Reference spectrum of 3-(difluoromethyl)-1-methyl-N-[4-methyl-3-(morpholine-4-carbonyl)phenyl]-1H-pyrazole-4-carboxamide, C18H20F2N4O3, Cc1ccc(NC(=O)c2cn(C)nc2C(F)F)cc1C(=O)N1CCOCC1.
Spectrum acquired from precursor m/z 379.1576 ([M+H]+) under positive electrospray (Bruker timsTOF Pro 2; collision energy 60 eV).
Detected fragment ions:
S 30-100%: 159.0369 | M 5-30%: 70.0285; 128.0498; 155.0615; 167.0661; 168.0703; 169.0765; 181.0652; 185.0709; 196.0873; 197.0708; 209.0604; 224.0823; 226.0977; 244.0886; 252.0784 | W 0-5%: 139.0307; 153.0575; 170.0728; 223.0745
Ion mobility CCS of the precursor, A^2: 190.7
